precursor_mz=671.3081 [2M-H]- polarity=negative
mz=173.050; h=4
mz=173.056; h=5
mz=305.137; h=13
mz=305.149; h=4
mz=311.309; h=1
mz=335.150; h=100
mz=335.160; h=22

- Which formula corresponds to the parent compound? C19H20N4O2
- Which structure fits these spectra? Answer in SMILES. O=C(c1ccc2[nH]nnc2c1)N1CCCC(CO)(c2ccccc2)C1
- Which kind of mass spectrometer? Bruker timsTOF Pro 2
- Collision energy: 20/40/60 eV combined
- CCS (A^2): 259.2
